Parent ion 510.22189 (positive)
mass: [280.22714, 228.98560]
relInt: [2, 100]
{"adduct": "[M]+", "formula": "C26H41BrNO4+", "fragments": "228.98560 C9H10BrO2+", "class": "Prenol lipids / Monoterpenoids", "name": "Pinaverium", "smiles": "C1C[N+](CCOCCC2CCC3CC2C3(C)C)(Cc2cc(OC)c(OC)cc2Br)CCO1", "instrument": "Orbitrap ID-X", "collision_energy": "NCE 30%"}
